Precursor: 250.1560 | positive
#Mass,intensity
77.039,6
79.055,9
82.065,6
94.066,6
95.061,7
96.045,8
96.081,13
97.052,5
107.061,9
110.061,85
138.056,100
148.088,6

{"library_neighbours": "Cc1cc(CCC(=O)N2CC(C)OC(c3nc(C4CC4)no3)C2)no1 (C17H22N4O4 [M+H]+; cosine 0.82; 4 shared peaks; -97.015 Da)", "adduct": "[M+H]+", "neutral_mass": "249.1477", "candidate_formulas": "C10H20FN3O3 (-0.6 ppm), C12H24ClNO2 (-3.3 ppm), C13H19N3O2 (+4.0 ppm), C8H20ClN7 (+7.4 ppm); 6 CHNOPSFCl formulas within 10 ppm", "formula": "C13H19N3O2", "fragments": "138.056 C7H8NO2+; 110.061 C6H8NO+; 107.061 C6H7N2+; 96.081 C6H10N+; 79.055 C6H7+", "smiles": "Cc1cc(CCC(=O)N2CC3CCC3(N)C2)no1", "instrument": "Bruker timsTOF Pro 2", "collision_energy": "40 eV", "ccs": "157.3"}
